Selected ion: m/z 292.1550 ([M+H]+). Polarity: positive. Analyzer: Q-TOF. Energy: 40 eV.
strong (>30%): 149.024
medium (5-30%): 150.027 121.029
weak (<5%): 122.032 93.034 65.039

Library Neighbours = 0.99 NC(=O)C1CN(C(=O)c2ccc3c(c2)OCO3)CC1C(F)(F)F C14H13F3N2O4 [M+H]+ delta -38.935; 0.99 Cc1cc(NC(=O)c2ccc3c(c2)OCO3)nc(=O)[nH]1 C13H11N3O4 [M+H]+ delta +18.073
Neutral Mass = 291.1471
Formula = C16H21NO4
Precursor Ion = C16H22NO4+
Fragments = 149.024 C8H5O3+, 121.029 C7H5O2+, 65.039 C5H5+
Smiles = CCOCC1CCCN(C(=O)c2ccc(C(=O)O)cc2)C1
